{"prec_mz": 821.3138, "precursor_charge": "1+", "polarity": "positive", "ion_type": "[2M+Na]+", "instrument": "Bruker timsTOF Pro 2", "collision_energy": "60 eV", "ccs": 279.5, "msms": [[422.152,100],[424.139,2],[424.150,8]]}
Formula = C21H25N3O3S
